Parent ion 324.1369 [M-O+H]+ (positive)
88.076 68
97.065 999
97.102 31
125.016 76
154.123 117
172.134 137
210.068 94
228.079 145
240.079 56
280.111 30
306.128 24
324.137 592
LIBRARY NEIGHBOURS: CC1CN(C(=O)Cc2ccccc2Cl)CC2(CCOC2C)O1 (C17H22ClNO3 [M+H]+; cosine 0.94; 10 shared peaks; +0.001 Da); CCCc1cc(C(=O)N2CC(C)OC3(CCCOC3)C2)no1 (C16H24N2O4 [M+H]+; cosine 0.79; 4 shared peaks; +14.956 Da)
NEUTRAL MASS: 339.1237
FORMULA: C17H22ClNO4
FRAGMENTS: 172.134 C9H18NO2+, 154.123 C9H16NO+, 97.065 C6H9O+
DIAGNOSTIC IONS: 125.016 = chlorobenzyl
SMILES: Clc1ccc(C(NC(=O)C2CC(C)C(C(=O)O)O2)C(C)C)cc1
NAME: rac-(2R,3R,5R)-5-{[1-(4-chlorophenyl)-2-methylpropyl]carbamoyl}-3-methyloxolane-2-carboxylic acid
INSTRUMENT: Bruker timsTOF Pro 2
COLLISION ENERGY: 20 eV
CCS: 174.2
